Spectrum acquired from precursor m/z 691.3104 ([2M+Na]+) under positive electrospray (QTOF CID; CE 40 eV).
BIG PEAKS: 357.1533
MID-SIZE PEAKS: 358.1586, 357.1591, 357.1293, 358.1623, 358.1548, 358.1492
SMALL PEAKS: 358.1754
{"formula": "C14H21F3N4O2", "precursor_ion": "C28H42F6N8NaO4+"}
